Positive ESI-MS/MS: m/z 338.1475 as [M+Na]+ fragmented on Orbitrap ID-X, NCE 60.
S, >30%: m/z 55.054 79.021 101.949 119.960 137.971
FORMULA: C17H21N3O3
RDBE: 9
